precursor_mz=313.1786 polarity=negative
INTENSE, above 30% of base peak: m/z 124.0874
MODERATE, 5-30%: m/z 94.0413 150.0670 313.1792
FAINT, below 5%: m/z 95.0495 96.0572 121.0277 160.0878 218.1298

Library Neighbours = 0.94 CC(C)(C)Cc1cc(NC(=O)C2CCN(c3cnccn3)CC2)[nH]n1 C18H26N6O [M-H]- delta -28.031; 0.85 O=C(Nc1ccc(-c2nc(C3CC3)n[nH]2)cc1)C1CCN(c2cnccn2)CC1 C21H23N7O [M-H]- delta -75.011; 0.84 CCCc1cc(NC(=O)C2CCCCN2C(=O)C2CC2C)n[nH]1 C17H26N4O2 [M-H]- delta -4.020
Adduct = [M-H]-
Formula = C16H22N6O
Rdbe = 9
Smiles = CCCc1cc(NC(=O)C2CCN(c3cnccn3)CC2)n[nH]1
Instrument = Bruker timsTOF Pro 2
Collision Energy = 40 eV
Ccs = 185.6
